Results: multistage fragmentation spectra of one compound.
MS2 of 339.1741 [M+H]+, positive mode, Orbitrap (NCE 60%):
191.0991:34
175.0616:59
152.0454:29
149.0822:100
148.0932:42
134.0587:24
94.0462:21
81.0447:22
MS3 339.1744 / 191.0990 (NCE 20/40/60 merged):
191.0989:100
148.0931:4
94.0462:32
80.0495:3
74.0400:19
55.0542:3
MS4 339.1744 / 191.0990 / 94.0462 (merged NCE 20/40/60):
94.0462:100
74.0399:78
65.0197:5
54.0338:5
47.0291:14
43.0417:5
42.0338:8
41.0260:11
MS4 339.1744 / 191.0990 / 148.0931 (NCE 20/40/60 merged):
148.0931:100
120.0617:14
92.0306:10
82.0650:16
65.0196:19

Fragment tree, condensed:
C15H21F2N6O+, minus C7H8N4 gives C8H13F2N2O+, minus C5H7NO gives C3H6F2N+
C15H21F2N6O+, minus C7H8N4 gives C8H13F2N2O+, minus CHNO gives C7H12F2N+
Neutral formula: C15H20F2N6O
What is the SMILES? Cc1cc2nccc(NC(=O)NC3CCN(CC(F)F)CC3)n2n1
